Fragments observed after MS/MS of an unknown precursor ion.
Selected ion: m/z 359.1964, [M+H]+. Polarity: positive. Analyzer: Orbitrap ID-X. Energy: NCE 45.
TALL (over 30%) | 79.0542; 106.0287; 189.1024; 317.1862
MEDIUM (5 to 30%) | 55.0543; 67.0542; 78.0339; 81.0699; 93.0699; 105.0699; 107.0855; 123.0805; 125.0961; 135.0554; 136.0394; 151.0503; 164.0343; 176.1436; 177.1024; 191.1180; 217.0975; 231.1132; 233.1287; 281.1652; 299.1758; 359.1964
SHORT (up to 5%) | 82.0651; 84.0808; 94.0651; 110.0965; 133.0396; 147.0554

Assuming [M+H]+, subtracting the adduct gives 359.1964 - 1.0073 = 358.1891 Da for the neutral.
Against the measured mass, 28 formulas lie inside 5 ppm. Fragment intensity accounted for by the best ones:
C18H28F2N2OS +0.2 ppm, 85%
C20H26N2O4 -0.4 ppm, 100%
C13H26N8O2S -2.3 ppm, 90%
C14H27N6O3P +2.5 ppm, 96%
C13H23FN8O3 +3.9 ppm, 96%
The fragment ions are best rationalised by C20H26N2O4 (delta -0.4 ppm, RDBE 9).
Annotated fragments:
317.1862 C18H25N2O3+, loss of C2H2O
233.1287 C13H17N2O2+, loss of C7H10O2
189.1024 C11H13N2O+, loss of C9H14O3
164.0343 C8H6NO3+, loss of C12H21NO
107.0855 C8H11+, loss of C12H16N2O4
106.0287 C6H4NO+, loss of C14H23NO3
79.0542 C6H7+, loss of C14H20N2O4
Bond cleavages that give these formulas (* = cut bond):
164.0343 *C(=O)c1cc(C(=O)OC)ccn1
107.0855 *CC1(*)CC2CCC1C2
79.0542 *CC1CCC(*)C1
Pretty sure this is COC(=O)c1ccnc(C(=O)N2CC(C)(C)OC3(CC4CCC3C4)C2)c1 - formula checks out as C20H26N2O4.
